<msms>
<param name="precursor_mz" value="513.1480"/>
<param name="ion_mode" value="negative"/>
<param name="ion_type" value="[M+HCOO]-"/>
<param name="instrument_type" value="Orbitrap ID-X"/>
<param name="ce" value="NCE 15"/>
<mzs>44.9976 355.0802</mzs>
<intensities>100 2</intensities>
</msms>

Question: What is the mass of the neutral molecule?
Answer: 468.1501
Question: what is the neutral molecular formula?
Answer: C20H28N4O5S2
Question: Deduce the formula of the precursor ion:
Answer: C21H29N4O7S2-
Question: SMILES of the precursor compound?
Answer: Cc1sc(-c2noc(C(C)C)n2)cc1S(=O)(=O)N1CCC(C(=O)N2CCOCC2)CC1
